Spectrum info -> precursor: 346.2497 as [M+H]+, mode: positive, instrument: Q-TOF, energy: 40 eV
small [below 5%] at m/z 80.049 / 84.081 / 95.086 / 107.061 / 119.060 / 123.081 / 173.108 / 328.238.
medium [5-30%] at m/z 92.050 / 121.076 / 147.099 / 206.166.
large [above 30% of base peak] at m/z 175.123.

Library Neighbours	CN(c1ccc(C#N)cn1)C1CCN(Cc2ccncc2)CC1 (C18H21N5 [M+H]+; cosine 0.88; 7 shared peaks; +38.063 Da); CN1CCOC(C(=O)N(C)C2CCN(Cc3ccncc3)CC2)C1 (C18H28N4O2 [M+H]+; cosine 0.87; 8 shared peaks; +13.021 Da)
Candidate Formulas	C20H31N3O2 (+2.3 ppm), C15H32ClN7 (+4.8 ppm), C25H31N (-9.3 ppm); 14 CHNOPSFCl formulas within 10 ppm
Formula	C20H31N3O2
Fragments	175.123 C11H15N2+, 121.076 C7H9N2+, 92.050 C6H6N+
Smiles	CN(C(=O)CC1(O)CCCCC1)C1CCN(Cc2ccncc2)CC1
Name	2-(1-hydroxycyclohexyl)-N-methyl-N-{1-[(pyridin-4-yl)methyl]piperidin-4-yl}acetamide
